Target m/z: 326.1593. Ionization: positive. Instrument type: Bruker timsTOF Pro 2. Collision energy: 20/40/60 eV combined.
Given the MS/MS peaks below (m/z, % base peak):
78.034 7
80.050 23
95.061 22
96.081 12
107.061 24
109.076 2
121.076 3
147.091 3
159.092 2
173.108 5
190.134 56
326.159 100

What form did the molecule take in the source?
[M+H]+
Exercise: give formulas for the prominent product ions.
190.134 C11H16N3+; 173.108 C11H13N2+; 121.076 C7H9N2+; 107.061 C6H7N2+; 96.081 C6H10N+; 95.061 C5H7N2+; 80.050 C5H6N+; 78.034 C5H4N+
Identify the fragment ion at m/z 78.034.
C5H4N+
Neutral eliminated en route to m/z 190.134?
C4H3F3N2
Which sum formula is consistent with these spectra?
C15H18F3N5
Structure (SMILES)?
c1cc(CN2CCCC(n3ccc(C(F)(F)F)n3)C2)cc(N)n1
